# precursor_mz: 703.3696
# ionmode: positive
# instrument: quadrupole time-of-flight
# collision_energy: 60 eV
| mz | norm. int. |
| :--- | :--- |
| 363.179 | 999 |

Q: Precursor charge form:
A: [2M+Na]+
Q: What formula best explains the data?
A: C19H24N4O2
Q: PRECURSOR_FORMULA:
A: C38H48N8NaO4+
